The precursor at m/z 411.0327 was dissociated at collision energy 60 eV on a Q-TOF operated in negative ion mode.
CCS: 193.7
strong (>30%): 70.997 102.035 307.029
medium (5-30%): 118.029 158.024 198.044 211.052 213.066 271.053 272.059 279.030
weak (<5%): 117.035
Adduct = [M-H]-
Formula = C19H13ClN4O3S
Rdbe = 15
Groups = amide, benzene ring, furan, aryl chloride
Smiles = Cc1nnsc1C(=O)Nc1c(C(=O)Nc2cccc(Cl)c2)oc2ccccc12
Name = N-{2-[(3-chlorophenyl)carbamoyl]-1-benzofuran-3-yl}-4-methyl-1,2,3-thiadiazole-5-carboxamide
